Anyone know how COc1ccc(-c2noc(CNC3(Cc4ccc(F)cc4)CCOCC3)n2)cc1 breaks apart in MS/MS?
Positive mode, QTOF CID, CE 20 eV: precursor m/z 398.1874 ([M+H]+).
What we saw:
major, 30-100%:
149.071, 206.093
moderate, 5-30%:
109.045, 147.061, 175.092, 177.066, 193.103, 222.129
